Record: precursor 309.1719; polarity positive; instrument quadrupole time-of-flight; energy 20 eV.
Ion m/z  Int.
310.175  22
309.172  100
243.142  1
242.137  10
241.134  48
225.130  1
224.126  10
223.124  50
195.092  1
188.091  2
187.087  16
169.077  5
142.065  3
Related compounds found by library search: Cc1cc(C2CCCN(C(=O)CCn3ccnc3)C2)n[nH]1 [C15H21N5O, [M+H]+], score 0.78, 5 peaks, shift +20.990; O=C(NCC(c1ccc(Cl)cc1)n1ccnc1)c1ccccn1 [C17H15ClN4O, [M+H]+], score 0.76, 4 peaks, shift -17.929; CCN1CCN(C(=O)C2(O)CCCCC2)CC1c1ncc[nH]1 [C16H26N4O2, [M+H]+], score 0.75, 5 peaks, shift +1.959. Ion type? [M+H]+. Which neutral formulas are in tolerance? C10H22ClFN8 (+2.0 ppm), C18H20N4O (+3.0 ppm), C17H25ClN2O (-3.0 ppm), C12H22F2N4O3 (-4.5 ppm); 23 CHNOPSFCl formulas within 10 ppm. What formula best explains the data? C18H20N4O. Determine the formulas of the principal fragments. 241.134 C15H17N2O+; 223.124 C15H15N2+; 187.087 C11H11N2O+. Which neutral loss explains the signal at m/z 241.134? C3H4N2. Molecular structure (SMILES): n1c(N2CCC(n3cccn3)CC2)c(CO)cc2ccccc12. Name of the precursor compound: {2-[4-(1H-pyrazol-1-yl)piperidin-1-yl]quinolin-3-yl}methanol.
